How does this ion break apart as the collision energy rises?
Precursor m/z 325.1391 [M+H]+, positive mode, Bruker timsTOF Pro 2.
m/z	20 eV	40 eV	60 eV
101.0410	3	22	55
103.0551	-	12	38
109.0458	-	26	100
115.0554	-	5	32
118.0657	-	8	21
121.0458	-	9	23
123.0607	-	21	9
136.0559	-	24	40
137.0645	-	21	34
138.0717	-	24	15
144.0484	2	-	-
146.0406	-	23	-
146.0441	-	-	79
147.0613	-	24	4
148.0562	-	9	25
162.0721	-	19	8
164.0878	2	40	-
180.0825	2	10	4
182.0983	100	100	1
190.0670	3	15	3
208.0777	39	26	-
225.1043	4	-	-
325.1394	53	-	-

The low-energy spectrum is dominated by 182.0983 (C10H13FNO+), the high-energy spectrum by 109.0458 (C7H6F+).
Fragmentation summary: 208.0777 C11H11FNO2+, 190.0670 C11H9FNO+, 182.0983 C10H13FNO+, 180.0825 C10H11FNO+, 164.0878 C10H11FN+, 162.0721 C10H9FN+, 148.0562 C9H7FN+, 147.0613 C10H8F+. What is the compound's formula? C16H21FN2O2S. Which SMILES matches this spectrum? O=C(NC1CCSCC1)N1CCOC(c2cccc(F)c2)C1.
